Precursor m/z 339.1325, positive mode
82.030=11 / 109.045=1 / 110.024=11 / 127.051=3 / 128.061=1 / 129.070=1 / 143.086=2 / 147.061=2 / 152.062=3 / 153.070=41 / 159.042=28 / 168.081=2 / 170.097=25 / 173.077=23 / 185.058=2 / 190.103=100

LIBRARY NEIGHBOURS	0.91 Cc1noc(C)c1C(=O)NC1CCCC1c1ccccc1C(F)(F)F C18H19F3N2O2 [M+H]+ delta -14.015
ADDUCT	[M+H]+
NEUTRAL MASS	338.1242
CANDIDATE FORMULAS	C17H17F3N2O2 (+3.0 ppm), C22H20ClF (+4.3 ppm), C14H18N4O6 (+7.7 ppm); 70 CHNOPSFCl formulas within 10 ppm
FORMULA	C17H17F3N2O2
FRAGMENTS	159.042 C8H6F3+, 127.051 C5H7N2O2+, 110.024 C5H4NO2+
SMILES	Cc1cc(C(=O)NC2CCCC2c2ccccc2C(F)(F)F)on1
NAME	3-methyl-N-{2-[2-(trifluoromethyl)phenyl]cyclopentyl}-1,2-oxazole-5-carboxamide
INSTRUMENT	Bruker timsTOF Pro 2
COLLISION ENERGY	40 eV
